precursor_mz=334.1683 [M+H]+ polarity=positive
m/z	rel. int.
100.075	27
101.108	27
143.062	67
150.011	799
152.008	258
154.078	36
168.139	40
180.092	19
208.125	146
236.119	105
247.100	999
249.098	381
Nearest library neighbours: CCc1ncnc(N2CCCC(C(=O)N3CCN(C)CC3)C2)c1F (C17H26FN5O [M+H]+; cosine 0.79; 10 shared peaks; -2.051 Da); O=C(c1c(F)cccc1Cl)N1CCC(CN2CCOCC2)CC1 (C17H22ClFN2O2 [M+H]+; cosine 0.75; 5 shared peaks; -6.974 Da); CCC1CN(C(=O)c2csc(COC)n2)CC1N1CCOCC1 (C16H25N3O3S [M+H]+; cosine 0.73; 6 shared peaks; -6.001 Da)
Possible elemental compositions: C18H24ClN3O (+0.7 ppm), C17H24N3O2P (+1.2 ppm), C14H25FN3O3P (-2.2 ppm); 36 CHNOPSFCl formulas within 10 ppm
Elemental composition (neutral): C18H24ClN3O
Product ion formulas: 247.100 C14H16ClN2+; 236.119 C15H14N3+; 168.139 C10H18NO+; 150.011 C8H5ClN+
Is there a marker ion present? 100.075 = methylene-morpholinium
How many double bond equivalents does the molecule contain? 8
Tentative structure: N#Cc1cc(Cl)ccc1CN1CCC(CN2CCOCC2)CC1
Structure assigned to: 5-chloro-2-({4-[(morpholin-4-yl)methyl]piperidin-1-yl}methyl)benzonitrile
MS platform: Bruker timsTOF Pro 2
Collision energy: 40 eV
Collision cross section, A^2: 177.6
